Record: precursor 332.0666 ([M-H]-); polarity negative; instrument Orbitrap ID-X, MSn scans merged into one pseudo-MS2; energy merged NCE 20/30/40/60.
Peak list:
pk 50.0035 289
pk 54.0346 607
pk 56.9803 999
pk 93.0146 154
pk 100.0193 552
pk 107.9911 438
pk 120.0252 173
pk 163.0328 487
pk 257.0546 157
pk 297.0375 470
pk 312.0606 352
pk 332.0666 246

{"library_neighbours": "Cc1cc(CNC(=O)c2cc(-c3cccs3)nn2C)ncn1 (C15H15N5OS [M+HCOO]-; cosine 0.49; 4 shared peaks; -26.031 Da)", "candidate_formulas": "C13H20ClN3OS2 (+0.7 ppm), C16H13F2N3OS (-2.6 ppm), C8H15ClF3N7S (-3.5 ppm), C12H25Cl2NOS2 (-4.8 ppm); 44 CHNOPSFCl formulas within 5 ppm", "formula": "C16H13F2N3OS", "precursor_ion": "C16H12F2N3OS-", "groups": "amide; benzene ring; thiophene; pyrazole; aryl fluoride", "smiles": "Cn1nc(-c2cccs2)cc1C(=O)NCc1ccc(F)cc1F"}
